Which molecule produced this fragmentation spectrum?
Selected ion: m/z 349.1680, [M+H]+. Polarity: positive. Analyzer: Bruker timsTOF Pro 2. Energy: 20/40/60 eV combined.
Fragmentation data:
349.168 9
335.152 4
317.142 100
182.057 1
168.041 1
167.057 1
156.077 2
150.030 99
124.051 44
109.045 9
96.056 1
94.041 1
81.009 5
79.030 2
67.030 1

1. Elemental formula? C17H21FN4O3
2. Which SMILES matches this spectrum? COC(=O)c1cc(NC(=O)NCC(C)(C)c2ccccc2F)n(C)n1
3. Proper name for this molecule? methyl 5-({[2-(2-fluorophenyl)-2-methylpropyl]carbamoyl}amino)-1-methyl-1H-pyrazole-3-carboxylate
